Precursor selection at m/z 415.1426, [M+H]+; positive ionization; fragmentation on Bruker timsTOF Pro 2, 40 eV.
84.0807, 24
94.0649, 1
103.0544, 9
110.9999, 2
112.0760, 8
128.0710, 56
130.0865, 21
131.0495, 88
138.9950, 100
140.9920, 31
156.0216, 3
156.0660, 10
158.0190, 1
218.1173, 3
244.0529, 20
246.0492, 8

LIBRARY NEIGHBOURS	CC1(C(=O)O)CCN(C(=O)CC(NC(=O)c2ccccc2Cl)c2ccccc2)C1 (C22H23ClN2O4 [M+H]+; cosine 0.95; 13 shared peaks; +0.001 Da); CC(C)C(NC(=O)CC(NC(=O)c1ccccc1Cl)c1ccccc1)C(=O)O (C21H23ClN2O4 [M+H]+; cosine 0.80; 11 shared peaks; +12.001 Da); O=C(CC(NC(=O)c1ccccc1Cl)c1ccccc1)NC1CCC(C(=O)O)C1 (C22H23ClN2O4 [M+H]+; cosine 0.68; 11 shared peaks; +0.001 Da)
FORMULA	C22H23ClN2O4
PRECURSOR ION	C22H24ClN2O4+
RDBE	12
GROUPS	carboxylic acid; amide; benzene ring; piperidine; aryl chloride
SMILES	O=C(NC(CC(=O)N1CCCC(C(=O)O)C1)c1ccccc1)c1ccccc1Cl
NAME	1-{3-[(2-chlorophenyl)formamido]-3-phenylpropanoyl}piperidine-3-carboxylic acid
